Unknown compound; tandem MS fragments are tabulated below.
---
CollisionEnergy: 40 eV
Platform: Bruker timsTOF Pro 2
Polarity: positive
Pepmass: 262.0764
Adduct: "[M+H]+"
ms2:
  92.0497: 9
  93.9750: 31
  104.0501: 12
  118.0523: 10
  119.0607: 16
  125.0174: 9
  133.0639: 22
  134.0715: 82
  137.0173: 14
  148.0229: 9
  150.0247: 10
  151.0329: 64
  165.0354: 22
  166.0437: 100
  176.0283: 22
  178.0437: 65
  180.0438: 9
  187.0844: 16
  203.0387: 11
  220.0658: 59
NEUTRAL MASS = 261.0684
PRECURSOR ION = C11H12N5OS+
FRAGMENTS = 220.0658 C9H10N5S+, 203.0387 C9H7N4S+, 178.0437 C8H8N3S+, 176.0283 C8H6N3S+, 166.0437 C7H8N3S+, 151.0329 C7H7N2S+, 137.0173 C6H5N2S+, 134.0715 C7H8N3+
FORMULA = C11H11N5OS
RDBE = 9
GROUPS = nitrile, thioether
SMILES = c1(C)nc(CSc2nnc(C)c(C)c2C#N)no1
